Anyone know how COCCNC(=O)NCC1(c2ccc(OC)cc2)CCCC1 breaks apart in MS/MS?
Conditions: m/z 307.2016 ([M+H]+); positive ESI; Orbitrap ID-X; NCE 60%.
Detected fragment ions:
["44.0493","100"  "76.0753","31"  "81.0695","4"  "87.0548","4"  "121.0643","47"  "135.0436","4"]
